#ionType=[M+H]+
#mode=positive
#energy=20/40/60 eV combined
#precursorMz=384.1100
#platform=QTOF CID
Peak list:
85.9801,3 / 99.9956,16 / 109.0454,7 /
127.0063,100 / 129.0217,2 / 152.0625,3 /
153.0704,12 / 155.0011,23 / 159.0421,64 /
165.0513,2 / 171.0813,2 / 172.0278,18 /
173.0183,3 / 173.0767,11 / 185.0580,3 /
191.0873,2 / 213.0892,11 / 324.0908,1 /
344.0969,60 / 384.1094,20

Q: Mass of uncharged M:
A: 383.1012
Q: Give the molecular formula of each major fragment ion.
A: 344.0969 C18H16ClFN3O+; 172.0278 C6H7ClN3O+; 159.0421 C8H6F3+; 155.0011 C6H4ClN2O+; 127.0063 C5H4ClN2+
Q: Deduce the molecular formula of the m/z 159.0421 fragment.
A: C8H6F3+
Q: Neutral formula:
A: C18H17ClF3N3O
Q: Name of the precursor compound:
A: 5-chloro-2-methyl-N-{2-[2-(trifluoromethyl)phenyl]cyclopentyl}pyrimidine-4-carboxamide
Q: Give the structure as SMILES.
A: Cc1ncc(Cl)c(C(=O)NC2CCCC2c2ccccc2C(F)(F)F)n1
